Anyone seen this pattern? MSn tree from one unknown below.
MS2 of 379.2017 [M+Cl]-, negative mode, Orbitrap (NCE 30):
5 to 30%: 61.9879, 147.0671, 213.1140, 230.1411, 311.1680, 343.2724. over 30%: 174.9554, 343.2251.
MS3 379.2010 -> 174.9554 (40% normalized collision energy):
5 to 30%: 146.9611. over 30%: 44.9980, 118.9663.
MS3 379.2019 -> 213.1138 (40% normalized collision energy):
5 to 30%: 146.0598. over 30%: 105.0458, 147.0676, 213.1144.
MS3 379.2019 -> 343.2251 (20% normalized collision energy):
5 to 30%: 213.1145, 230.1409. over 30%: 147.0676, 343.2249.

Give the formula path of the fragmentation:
C18H28ClN6O- -(C6H15ClN2O)-> C12H13N4-
C18H28ClN6O- -(ClH)-> C18H27N6O-
Suggest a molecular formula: C18H28N6O
Assigned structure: CCN(CC)CC(=O)NCC1CC(Nc2ncnc3cc(C)[nH]c23)C1
What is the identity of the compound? 2-(diethylamino)-N-{[3-({6-methyl-5H-pyrrolo[3,2-d]pyrimidin-4-yl}amino)cyclobutyl]methyl}acetamide
